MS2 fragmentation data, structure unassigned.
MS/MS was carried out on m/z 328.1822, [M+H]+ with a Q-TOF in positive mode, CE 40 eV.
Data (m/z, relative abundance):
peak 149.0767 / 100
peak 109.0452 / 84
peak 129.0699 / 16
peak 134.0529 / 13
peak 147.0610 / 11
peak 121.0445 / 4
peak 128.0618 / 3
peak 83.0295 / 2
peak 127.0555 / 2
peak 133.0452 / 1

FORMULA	C19H22FN3O
SMILES	CN(CC(=O)NCc1cccnc1)C(c1ccc(F)cc1)C1CC1
